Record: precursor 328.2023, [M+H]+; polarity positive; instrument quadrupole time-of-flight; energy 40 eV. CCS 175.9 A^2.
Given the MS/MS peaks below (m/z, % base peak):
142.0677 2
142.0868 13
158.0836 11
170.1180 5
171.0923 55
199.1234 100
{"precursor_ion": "C19H26N3O2+", "fragments": "199.1234 C13H15N2+, 171.0923 C11H11N2+, 170.1180 C9H16NO2+, 158.0836 C10H10N2+, 142.0868 C7H12NO2+", "formula": "C19H25N3O2", "groups": "carboxylic acid, tertiary amine, aniline nitrogen, benzene ring, pyridine, piperidine", "smiles": "Cc1cc(NCCCN2CCC(C(=O)O)CC2)nc2ccccc12"}
